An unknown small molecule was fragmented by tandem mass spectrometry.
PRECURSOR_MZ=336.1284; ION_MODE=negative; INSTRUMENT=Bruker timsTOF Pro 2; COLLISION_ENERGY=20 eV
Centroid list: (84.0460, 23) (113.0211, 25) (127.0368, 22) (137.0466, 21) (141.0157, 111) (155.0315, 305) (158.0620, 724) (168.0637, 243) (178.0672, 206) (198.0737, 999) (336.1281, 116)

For [M-H]- the neutral molecule weighs 336.1284 + 1.0073 = 337.1357.
Accurate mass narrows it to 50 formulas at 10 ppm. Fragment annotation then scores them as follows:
C12H18F3N5O3 -1.5 ppm, 100%
C15H17F2N5O2 +1.9 ppm, 100%
C13H22F2N3O3P -3.0 ppm, 100%
C10H20FN7O3S +7.2 ppm, 100%
Explained-intensity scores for C15H17F2N5O2 and C12H18F3N5O3 are indistinguishable; the molecular formula is C15H17F2N5O2 (+1.9 ppm, RDBE 9).
Explained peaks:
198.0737 C10H10F2NO-, loss of C5H6N4O
178.0672 C10H9FNO-, loss of C5H7FN4O
168.0637 C9H8F2N-, loss of C6H8N4O2
155.0315 C8H5F2O-, loss of C7H11N5O
141.0157 C7H3F2O-, loss of C8H13N5O
The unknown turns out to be 2-(3,4-difluorophenyl)-N-[(1-methyl-1H-1,2,4-triazol-5-yl)methyl]morpholine-4-carboxamide; its formula is C15H17F2N5O2 and its SMILES is Cn1ncnc1CNC(=O)N1CCOC(c2ccc(F)c(F)c2)C1.
